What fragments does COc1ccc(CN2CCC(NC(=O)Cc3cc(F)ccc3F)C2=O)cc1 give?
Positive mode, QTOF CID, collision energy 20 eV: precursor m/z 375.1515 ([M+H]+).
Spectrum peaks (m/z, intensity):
(121.065 100) "C8H9O+"|(221.128 9) "C12H17N2O2+"|(239.099 16) "C12H13F2N2O+"|
(267.094 24) "C13H13F2N2O2+"|(375.150 17) "C20H21F2N2O3+"
Collision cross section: 189.2
